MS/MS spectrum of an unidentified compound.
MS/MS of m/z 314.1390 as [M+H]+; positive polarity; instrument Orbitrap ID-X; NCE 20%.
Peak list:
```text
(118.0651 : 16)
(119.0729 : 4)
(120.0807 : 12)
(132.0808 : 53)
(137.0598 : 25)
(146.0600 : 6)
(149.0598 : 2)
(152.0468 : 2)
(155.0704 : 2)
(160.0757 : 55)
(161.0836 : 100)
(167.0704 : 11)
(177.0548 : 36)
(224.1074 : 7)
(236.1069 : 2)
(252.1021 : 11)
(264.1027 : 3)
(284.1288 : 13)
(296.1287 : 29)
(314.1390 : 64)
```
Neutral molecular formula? C18H19NO4
Proposed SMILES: COc1cc(CO)ccc1OCC(=O)N1CCc2ccccc21
